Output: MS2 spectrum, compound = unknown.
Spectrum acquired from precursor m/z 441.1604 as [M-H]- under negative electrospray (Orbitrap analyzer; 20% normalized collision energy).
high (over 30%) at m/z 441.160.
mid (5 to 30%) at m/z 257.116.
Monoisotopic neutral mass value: 442.1675
Can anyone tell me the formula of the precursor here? C22H25N4O4S-
Write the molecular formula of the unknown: C22H26N4O4S
Index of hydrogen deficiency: 12
Functional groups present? amide, aniline nitrogen, sulfonamide, benzene ring, piperidine, furan, pyrazole
Name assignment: N,2-DIMETHYL-N-(4-METHYLPHENYL)-5-[4-(PIPERIDINE-1-CARBONYL)-1H-PYRAZOL-5-YL]FURAN-3-SULFONAMIDE
Output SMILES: Cc1ccc(N(C)S(=O)(=O)c2cc(-c3[nH]ncc3C(=O)N3CCCCC3)oc2C)cc1
